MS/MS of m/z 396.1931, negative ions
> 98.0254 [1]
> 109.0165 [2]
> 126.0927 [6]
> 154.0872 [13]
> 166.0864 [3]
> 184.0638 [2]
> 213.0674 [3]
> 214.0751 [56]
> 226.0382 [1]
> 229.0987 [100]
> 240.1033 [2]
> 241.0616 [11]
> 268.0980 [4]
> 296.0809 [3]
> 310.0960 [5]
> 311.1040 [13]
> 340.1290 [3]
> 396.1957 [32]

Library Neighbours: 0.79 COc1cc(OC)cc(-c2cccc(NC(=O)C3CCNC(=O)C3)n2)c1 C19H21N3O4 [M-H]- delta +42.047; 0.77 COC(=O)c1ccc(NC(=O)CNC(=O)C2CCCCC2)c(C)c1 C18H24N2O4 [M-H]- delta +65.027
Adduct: [M-H]-
Candidate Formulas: C22H27N3O4 (+0.6 ppm), C12H25F2N9O4 (+1.6 ppm), C16H29F2N3O6 (-5.2 ppm), C17H33FNO6P (-6.5 ppm), C18H29FN5O2P (-9.9 ppm); 72 CHNOPSFCl formulas within 10 ppm
Formula: C22H27N3O4
Fragments: 229.0987 C13H13N2O2-, 214.0751 C12H10N2O2-, 154.0872 C8H12NO2-
Rdbe: 11
Smiles: COc1cc(OC)cc(-c2cccc(NC(=O)C3CC(=O)N(C(C)(C)C)C3)n2)c1
Instrument: Bruker timsTOF Pro 2
Collision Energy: 40 eV
Ccs: 209.4
